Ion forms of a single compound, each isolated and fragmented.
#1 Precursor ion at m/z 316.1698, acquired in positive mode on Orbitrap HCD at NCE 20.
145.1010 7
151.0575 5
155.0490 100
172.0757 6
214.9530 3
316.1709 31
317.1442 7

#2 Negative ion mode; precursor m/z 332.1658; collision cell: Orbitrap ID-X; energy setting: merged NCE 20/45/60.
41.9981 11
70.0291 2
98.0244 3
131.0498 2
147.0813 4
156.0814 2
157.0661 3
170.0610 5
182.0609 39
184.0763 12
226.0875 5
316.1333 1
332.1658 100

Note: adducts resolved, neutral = 333.1731 from 316.1698 as [M+H-H2O]+; 333.1731 from 332.1658 as [M-H]-.
FORMULA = C22H23NO2
FRAGMENTS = from the [M-H]- precursor, 226.0875 C14H12NO2-; 184.0763 C12H10NO-; 182.0609 C12H8NO-; 170.0610 C11H8NO-; 41.9981 CNO-
SMILES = CC(O)(CCc1ccccc1)CNC(=O)c1cccc2ccccc12
